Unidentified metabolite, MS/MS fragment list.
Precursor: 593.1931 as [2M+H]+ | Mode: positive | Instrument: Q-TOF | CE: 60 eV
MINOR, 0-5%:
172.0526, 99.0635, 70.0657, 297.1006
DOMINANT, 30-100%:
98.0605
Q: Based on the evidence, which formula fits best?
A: C14H17ClN2O3
Q: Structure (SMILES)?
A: c1cc(OCC)c(Cl)cc1NC(=O)C1CCCC(=O)N1
